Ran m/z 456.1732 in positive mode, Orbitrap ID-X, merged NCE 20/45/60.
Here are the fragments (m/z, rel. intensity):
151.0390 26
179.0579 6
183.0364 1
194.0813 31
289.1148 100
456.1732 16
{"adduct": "[M]+", "formula": "C28H27NO3P+", "fragments": "289.1148 C20H18P+, 194.0813 C10H12NO3+, 151.0390 C8H7O3+", "groups": "amide, phenol, methoxy, benzene ring", "smiles": "COc1cc(C(=O)NCC[P+](c2ccccc2)(c2ccccc2)c2ccccc2)ccc1O"}
